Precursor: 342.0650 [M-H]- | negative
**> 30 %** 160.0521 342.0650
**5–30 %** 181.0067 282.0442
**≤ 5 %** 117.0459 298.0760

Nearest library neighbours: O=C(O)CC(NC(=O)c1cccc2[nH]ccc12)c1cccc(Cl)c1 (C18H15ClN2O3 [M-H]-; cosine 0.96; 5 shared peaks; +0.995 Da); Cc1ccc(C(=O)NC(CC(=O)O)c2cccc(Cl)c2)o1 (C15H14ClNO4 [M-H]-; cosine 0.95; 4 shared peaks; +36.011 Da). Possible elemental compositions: C17H14ClN3O3 (-0.3 ppm), C16H6FN9 (-2.2 ppm), C10H19ClN3O6P (+6.6 ppm); 90 CHNOPSFCl formulas within 10 ppm. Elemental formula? C17H14ClN3O3. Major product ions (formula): 282.0442 C15H9ClN3O-; 181.0067 C9H6ClO2-; 160.0521 C8H6N3O-. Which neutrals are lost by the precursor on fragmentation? C2H4O2 (acetic acid) to 282.0442. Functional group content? carboxylic acid; amide; benzene ring; pyrazole; aryl chloride. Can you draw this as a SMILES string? O=C(O)CC(NC(=O)c1ccc2[nH]ncc2c1)c1cccc(Cl)c1. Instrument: Bruker timsTOF Pro 2. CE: 20 eV. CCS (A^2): 187.2.
